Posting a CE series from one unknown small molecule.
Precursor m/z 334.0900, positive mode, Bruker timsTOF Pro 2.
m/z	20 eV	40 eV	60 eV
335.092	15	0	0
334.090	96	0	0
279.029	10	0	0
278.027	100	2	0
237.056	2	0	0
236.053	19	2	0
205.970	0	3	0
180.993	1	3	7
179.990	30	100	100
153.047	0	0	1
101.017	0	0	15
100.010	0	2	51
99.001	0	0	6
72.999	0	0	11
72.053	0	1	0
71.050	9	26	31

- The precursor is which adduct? [M+H]+
- What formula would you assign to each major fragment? 278.027 C8H12N3O4S2+; 236.053 C7H14N3O2S2+; 101.017 C3H5N2S+; 100.010 C3H4N2S+; 72.999 C2H3NS+; 71.050 C4H7O+
- Determine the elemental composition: C12H19N3O4S2
- Give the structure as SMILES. CC(C)(C)NS(=O)(=O)c1cnc(NC(=O)C2CCCO2)s1
